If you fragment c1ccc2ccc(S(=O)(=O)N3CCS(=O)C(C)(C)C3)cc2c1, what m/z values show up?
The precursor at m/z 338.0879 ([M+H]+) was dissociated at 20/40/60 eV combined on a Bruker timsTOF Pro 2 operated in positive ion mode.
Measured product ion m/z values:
127.055 (100, C10H7+), 262.090 (71, C14H16NO2S+), 147.072 (70, C6H13NOS+), 84.082 (69, C5H10N+), 338.088 (50, C16H20NO3S2+), 163.067 (22, C6H13NO2S+), 191.017 (22, C10H7O2S+), 146.064 (9, C6H12NOS+), 175.022 (9, C10H7OS+)
